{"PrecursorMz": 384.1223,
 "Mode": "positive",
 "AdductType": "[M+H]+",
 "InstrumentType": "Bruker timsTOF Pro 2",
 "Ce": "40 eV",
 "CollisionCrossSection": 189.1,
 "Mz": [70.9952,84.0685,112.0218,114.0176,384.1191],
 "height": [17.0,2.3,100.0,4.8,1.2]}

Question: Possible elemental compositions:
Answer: C15H16F3N7S (+2.7 ppm), C13H23Cl2N5O4 (+6.0 ppm), C16H21F4NO3S (-7.3 ppm), C15H22N5O3PS (-8.0 ppm); 127 CHNOPSFCl formulas within 10 ppm
Question: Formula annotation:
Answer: C15H16F3N7S
Question: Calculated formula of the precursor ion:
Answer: C15H17F3N7S+
Question: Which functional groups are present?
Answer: tertiary amine; piperazine; thiazole; trifluoromethyl
Question: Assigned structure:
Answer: Cc1nc(CN2CCN(c3ccc4nnc(C(F)(F)F)n4n3)CC2)cs1
